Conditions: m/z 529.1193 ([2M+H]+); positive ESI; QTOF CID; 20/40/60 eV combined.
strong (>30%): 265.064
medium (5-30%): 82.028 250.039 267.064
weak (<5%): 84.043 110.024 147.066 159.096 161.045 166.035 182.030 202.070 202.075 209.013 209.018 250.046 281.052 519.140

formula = C12H12N2O3S
precursor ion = C24H25N4O6S2+
smiles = Cc1cc(C(=O)Nc2cccc(S(C)=O)c2)on1
